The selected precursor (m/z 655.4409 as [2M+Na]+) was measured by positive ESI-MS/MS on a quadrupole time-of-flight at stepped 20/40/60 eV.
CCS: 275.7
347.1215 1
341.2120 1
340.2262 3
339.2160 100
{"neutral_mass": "316.2263", "formula": "C18H28N4O"}
